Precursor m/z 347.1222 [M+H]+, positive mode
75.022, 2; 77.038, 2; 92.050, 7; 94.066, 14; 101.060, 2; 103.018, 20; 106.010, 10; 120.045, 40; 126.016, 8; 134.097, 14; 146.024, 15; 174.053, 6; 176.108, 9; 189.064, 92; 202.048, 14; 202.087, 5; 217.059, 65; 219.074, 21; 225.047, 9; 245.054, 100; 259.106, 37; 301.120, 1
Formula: C15H17F3N2O4
Fragments: 245.054 C10H8F3N2O2+, 217.059 C9H8F3N2O+, 189.064 C8H8F3N2+
Smiles: CC(C)(CC(=O)Nc1ccc(C(=O)NCC(F)(F)F)cc1)C(=O)O
Instrument: Bruker timsTOF Pro 2
Collision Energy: 40 eV
Ccs: 186.2
